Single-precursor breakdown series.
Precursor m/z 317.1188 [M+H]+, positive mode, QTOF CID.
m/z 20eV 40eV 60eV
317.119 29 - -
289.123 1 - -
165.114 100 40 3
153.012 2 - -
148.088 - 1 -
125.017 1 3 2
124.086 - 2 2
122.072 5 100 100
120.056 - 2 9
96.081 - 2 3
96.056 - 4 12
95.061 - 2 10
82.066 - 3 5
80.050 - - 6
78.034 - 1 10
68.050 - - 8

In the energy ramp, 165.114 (C8H13N4+) starts as the base peak and 122.072 (C6H8N3+) ends as it.
FORMULA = C14H16N6OS
SMILES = CC(NC1CCc2ncnn2C1)c1nc(-c2cccs2)no1
NAME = N-{1-[3-(thiophen-2-yl)-1,2,4-oxadiazol-5-yl]ethyl}-5H,6H,7H,8H-[1,2,4]triazolo[1,5-a]pyridin-6-amine
